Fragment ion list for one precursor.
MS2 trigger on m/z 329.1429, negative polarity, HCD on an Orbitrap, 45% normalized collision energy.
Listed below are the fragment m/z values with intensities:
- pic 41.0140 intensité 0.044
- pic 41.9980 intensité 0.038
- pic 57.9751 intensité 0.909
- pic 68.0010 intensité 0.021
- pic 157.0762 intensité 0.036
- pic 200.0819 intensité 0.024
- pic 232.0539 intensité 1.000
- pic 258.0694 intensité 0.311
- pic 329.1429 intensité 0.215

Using [M-H]-, the arithmetic 329.1429 + 1.0073 gives 330.1502 Da for M.
Mass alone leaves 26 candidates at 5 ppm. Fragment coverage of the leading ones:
C9H26N6O3S2 -1.8 ppm, 99%
C10H27N4O4PS +3.4 ppm, 85%
C17H22N4OS -3.8 ppm, 100%
C9H24ClFN8S -4.7 ppm, 98%
Of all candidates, C17H22N4OS explains the product ions best (-3.8 ppm, RDBE 9).
Explained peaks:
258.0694 C13H12N3OS-, loss of pyrrolidine (C4H9N)
232.0539 C11H10N3OS-, loss of C6H11N
41.9980 CNO-, loss of C16H21N3S; cyanate
Suggested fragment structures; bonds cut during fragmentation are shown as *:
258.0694 *CCSc1nc(=O)c(Cc2ccccc2C)n[nH]1
232.0539 *Sc1nc(=O)c(Cc2ccccc2C)n[nH]1
Identified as Cc1ccccc1Cc1n[nH]c(SCCN2CCCC2)nc1=O (molecular formula C17H22N4OS).
